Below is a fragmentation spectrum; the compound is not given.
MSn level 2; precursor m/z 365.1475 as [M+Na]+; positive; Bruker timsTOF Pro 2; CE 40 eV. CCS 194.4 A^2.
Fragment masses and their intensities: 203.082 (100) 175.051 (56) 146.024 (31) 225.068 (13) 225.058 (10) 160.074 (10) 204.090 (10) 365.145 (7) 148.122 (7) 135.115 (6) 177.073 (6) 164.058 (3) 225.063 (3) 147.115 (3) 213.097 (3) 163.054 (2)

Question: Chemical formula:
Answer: C19H22N2O4
Question: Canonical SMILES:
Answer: O=C(OCCCn1c(=O)[nH]c2ccccc2c1=O)C1C2CCCCC21
